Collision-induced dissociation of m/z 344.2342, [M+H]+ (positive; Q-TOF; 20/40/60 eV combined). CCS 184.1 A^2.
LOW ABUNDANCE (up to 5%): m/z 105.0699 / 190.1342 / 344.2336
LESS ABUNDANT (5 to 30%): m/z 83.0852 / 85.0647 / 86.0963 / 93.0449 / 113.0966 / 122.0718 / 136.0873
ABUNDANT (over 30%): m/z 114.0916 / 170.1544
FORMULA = C20H29N3O2
SMILES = CCN(Cc1nc(Cc2ccccc2C)no1)C1CCOC(C)(C)C1
NAME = N-ethyl-2,2-dimethyl-N-({3-[(2-methylphenyl)methyl]-1,2,4-oxadiazol-5-yl}methyl)oxan-4-amine
